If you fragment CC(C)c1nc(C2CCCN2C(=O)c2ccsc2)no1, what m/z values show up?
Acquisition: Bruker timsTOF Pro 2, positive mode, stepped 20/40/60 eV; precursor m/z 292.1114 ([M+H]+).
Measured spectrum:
ABUNDANT (above 30% of base peak):
110.9902 [C5H3OS+]
LESS ABUNDANT (5-30%):
82.9949 [C4H3S+], 180.0482 [C9H10NOS+], 292.1116 [C14H18N3O2S+]
Ion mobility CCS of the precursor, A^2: 164.8
